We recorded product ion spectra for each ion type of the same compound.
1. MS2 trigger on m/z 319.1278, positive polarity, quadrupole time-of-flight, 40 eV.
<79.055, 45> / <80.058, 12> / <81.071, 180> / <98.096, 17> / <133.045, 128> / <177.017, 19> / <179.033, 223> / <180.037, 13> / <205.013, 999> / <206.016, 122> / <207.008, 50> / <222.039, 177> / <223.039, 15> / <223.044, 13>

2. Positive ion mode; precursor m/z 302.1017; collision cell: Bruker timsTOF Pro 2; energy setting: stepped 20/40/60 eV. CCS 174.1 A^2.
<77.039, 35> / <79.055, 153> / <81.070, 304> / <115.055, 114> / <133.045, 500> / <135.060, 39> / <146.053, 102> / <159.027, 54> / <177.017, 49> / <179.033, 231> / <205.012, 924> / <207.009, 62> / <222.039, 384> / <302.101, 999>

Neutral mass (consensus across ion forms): 318.1205 from 319.1278 as [M+H]+; 318.1210 from 302.1017 as [M+H-NH3]+
Molecular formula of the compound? C17H19FN2OS
Major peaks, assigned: from the [M+H-NH3]+ precursor, 222.039 C11H9FNOS+; 205.012 C11H6FOS+; 179.033 C10H8FS+; 81.070 C6H9+; 79.055 C6H7+
Putative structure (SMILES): NC1CCC(NC(=O)c2cc(-c3ccc(F)cc3)cs2)CC1
